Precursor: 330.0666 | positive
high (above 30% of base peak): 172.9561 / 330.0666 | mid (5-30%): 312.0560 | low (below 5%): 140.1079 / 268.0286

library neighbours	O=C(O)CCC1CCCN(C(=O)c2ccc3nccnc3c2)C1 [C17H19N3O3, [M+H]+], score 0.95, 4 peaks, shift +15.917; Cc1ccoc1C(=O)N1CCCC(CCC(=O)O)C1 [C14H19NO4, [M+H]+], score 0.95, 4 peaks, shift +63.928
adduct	[M+H]+
formula	C15H17Cl2NO3
neutral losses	H2O (water) to 312.0560
smiles	O=C(O)CC1CCCN(C(=O)c2ccc(Cl)cc2Cl)CC1
instrument	Bruker timsTOF Pro 2
collision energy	20 eV
ccs	171.3
